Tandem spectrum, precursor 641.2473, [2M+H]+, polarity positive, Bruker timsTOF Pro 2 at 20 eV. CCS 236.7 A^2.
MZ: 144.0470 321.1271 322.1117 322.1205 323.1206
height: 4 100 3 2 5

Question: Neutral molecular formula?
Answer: C16H20N2O3S
Question: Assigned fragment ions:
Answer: 144.0470 C6H10NOS+
Question: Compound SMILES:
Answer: C1CCC(N(C)C(=O)c2ccc3[nH]ccc3c2)C1S(C)(=O)=O
Question: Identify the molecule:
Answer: N-(2-methanesulfonylcyclopentyl)-N-methyl-1H-indole-5-carboxamide
